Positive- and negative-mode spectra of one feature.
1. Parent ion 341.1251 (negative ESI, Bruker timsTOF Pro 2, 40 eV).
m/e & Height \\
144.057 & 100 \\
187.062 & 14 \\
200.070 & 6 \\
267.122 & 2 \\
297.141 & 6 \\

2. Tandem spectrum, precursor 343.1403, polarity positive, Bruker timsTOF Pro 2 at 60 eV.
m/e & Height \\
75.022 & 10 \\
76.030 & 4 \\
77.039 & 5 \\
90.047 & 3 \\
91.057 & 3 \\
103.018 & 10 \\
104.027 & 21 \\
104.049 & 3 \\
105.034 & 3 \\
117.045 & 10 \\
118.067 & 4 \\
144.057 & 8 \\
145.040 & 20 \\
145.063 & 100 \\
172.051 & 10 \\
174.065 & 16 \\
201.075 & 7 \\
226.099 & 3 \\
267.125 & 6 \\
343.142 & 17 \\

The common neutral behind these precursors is 342.1324 from 341.1251 as [M-H]-, 342.1330 from 343.1403 as [M+H]+.
Formula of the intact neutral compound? C17H18N4O4. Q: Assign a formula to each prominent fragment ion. from the [M+H]+ precursor, 174.065 C9H8N3O+, 172.051 C9H6N3O+, 144.057 C8H6N3+, 103.018 C7H3O+, 75.022 C6H3+. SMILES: C(=O)(O)C12CCOCC1CN(C(=O)c1ccc(-n3cnnc3)cc1)C2.
